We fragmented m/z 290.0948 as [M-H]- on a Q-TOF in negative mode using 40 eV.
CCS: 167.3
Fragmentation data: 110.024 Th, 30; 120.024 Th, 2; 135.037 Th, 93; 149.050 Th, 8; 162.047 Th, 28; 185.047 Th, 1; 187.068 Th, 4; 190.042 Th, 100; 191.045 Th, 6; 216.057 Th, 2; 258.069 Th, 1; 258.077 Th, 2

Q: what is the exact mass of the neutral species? 291.1019
What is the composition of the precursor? C14H13FN3O3-
Fragment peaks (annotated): 190.042 C9H5FN3O-; 162.047 C8H5FN3-; 149.050 C8H6FN2-; 135.037 C7H4FN2-; 110.024 C5H4NO2-
Any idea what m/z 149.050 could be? C8H6FN2-
What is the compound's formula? C14H14FN3O3
What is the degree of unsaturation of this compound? 9
Candidate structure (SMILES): COC(=O)C1(C(=O)NCc2nc3cc(F)ccc3[nH]2)CC1
